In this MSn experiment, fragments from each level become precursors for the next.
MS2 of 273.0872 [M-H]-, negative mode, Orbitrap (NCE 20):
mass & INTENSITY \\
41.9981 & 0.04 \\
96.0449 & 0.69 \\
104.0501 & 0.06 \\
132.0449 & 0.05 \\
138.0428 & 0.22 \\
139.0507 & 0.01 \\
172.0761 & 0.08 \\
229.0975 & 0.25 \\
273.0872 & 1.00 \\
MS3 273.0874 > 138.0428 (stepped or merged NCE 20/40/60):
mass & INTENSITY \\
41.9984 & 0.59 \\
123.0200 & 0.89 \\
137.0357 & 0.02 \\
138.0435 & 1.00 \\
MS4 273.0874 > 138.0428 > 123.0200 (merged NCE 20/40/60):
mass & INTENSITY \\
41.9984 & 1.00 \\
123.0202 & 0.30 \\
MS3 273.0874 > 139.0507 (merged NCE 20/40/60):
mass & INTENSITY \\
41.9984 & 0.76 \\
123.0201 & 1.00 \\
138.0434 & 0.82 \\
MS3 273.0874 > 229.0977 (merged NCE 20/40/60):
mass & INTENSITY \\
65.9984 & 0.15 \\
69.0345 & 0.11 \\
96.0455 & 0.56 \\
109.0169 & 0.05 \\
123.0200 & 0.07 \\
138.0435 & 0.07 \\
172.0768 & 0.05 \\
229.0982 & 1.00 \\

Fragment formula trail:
C14H13N2O4- -(C8H7O2)-> C6H6N2O2- -(CH3)-> C5H3N2O2-
C14H13N2O4- -(C8H6O2)-> C6H7N2O2-
C14H13N2O4- -(CO2)-> C13H13N2O2-
Q: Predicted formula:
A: C14H14N2O4
Q: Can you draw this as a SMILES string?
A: Cc1noc(C)c1C(=O)NCc1cccc(C(=O)O)c1
